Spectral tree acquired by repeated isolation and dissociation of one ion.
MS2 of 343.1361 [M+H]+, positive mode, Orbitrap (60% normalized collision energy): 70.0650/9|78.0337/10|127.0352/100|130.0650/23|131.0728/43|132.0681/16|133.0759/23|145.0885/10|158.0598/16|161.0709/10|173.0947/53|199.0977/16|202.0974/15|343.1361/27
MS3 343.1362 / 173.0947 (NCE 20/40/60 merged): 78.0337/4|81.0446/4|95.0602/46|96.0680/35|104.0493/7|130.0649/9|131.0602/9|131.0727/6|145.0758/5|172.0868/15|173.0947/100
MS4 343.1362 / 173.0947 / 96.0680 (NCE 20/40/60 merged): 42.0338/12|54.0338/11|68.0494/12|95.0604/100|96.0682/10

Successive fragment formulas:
C18H17F2N4O+, minus C8H6F2NO gives C10H11N3+, minus C5H3N gives C5H8N2+
Question: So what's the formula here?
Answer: C18H16F2N4O
Question: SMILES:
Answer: Cc1cc(C)n(-c2ccc(C(=O)NCc3cc(F)cc(F)c3)cn2)n1
Question: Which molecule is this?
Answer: N-[(3,5-DIFLUOROPHENYL)METHYL]-6-(3,5-DIMETHYL-1H-PYRAZOL-1-YL)PYRIDINE-3-CARBOXAMIDE
